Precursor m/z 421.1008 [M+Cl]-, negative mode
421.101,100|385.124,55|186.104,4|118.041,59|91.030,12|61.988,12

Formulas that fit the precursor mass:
C17H29ClF2OS2 (-0.6 ppm), C20H20ClFN4O (+1.1 ppm), C12H19ClN10O3 (-4.2 ppm); 67 CHNOPSFCl formulas within 5 ppm
What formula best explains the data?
C20H20ClFN4O
Q: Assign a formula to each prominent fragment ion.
385.124 C20H19ClFN4O-; 186.104 C11H12N3-; 118.041 C6H4N3-; 91.030 C5H3N2-
Equivalents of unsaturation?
12
Which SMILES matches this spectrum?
CC(NC(=O)C1CCN(c2ccc(C#N)cn2)CC1)c1ccc(Cl)c(F)c1
Which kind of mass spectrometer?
Orbitrap ID-X, MSn scans merged into one pseudo-MS2
CE:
stepped or merged NCE 15/20/40/60
